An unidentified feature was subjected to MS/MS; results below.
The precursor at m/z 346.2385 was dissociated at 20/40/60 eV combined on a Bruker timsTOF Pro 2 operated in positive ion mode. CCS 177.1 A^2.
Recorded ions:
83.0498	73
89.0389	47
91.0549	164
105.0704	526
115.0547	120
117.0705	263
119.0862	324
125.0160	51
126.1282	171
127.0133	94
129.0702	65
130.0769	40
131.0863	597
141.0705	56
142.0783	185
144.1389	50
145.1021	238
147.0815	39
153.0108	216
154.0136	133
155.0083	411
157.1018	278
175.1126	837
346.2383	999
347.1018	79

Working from [M+H]+: M = 346.2385 - 1.0073 = 345.2312 Da.
Only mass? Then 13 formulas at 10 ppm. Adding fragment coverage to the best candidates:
C21H31NO3 +2.4 ppm, 80%
C19H28FN5 -4.8 ppm, 60%
C15H32N5O2P +5.4 ppm, 32%
C14H28FN7O2 +6.9 ppm, 31%
C19H28FN5 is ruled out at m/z 175.1126, a fragment that C21H31NO3 explains as C12H15O+.
Highest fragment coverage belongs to C21H31NO3, which deviates by +2.4 ppm and has RDBE 7.
Fragments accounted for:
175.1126 C12H15O+, loss of C9H17NO2
157.1018 C12H13+, loss of C9H19NO3
145.1021 C11H13+, loss of C10H19NO3
142.0783 C11H10+, loss of C10H22NO3
131.0863 C10H11+, loss of C11H21NO3
126.1282 C8H16N+, loss of C13H16O3
119.0862 C9H11+, loss of C12H21NO3
117.0705 C9H9+, loss of C12H23NO3
105.0704 C8H9+, loss of C13H23NO3
Pieces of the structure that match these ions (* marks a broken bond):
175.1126 *C1(c2ccccc2C)CCOCC1
126.1282 *C1CCN(*)CC(C)(C)C1
The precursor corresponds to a C21H31NO3 species with structure C1(C(=O)N2CCC(O)CC(C)(C)C2)(c2ccccc2C)CCOCC1.
